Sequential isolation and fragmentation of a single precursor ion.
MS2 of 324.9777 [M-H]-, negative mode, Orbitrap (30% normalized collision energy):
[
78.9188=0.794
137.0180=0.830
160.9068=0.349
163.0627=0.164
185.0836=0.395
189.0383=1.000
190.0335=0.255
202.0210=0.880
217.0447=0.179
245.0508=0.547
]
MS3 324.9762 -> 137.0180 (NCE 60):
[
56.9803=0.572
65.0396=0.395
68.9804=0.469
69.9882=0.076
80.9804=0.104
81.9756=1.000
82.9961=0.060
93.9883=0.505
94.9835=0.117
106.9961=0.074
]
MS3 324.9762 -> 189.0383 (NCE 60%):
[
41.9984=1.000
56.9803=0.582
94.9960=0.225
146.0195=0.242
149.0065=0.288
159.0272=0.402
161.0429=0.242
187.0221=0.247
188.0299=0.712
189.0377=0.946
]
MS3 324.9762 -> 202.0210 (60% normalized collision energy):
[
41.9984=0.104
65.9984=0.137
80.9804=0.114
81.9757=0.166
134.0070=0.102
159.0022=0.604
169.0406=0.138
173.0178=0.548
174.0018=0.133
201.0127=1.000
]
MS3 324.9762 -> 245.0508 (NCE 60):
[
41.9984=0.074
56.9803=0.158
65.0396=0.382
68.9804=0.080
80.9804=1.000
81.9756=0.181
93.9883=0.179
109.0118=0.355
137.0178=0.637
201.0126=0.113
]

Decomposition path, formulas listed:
C11H10BrN4OS- -(C5H5BrN2O)-> C6H5N2S-
C11H10BrN4OS- -(BrH)-> C11H9N4OS-
- Write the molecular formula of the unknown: C11H11BrN4OS
- Propose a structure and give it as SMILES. N(NC(=O)c1cc(C)[nH]n1)=C(C)c1ccc(Br)s1
- Substance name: N'-[1-(5-bromo-2-thienyl)ethylidene]-3-methyl-1H-pyrazole-5-carbohydrazide
